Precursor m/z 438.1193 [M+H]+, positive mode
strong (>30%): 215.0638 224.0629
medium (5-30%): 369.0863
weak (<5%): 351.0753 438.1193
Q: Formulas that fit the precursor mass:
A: C22H17F2N5OS (-0.4 ppm), C15H29ClFNO6S2 (+2.6 ppm), C27H14F3N3 (-4.5 ppm); 120 CHNOPSFCl formulas within 5 ppm
Q: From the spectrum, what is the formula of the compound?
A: C22H17F2N5OS
Q: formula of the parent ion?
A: C22H18F2N5OS+
Q: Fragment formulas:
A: 369.0863 C20H15F2N2OS+; 224.0629 C10H8F2N3O+; 215.0638 C12H11N2S+
Q: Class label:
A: Benzenoids > Benzene and substituted derivatives > Phenylpropanes
Q: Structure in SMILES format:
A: CC(c1nc(-c2ccc(C#N)cc2)cs1)C(O)(Cn1cncn1)c1cc(F)ccc1F
Q: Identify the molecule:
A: Isavuconazole
Q: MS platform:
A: Orbitrap ID-X
Q: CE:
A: NCE 20
